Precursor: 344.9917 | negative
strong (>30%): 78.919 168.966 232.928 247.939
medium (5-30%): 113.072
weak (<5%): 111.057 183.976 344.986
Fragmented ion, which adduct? [M-H]-
Formula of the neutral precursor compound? C12H15BrN2O3S
Interpreted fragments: 247.939 C7H7BrNO2S-; 232.928 C7H6BrO2S-; 168.966 C7H6Br-; 113.072 C5H9N2O-; 78.919 Br-
Notable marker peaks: 78.919 = bromide
Annotated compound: 2-(4-bromo-2-methylbenzenesulfonamido)-N-(prop-2-en-1-yl)acetamide
Connectivity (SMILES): C(=O)(CNS(=O)(=O)c1ccc(Br)cc1C)NCC=C
MS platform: Bruker timsTOF Pro 2
CE: 40 eV
Collision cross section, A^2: 170.0
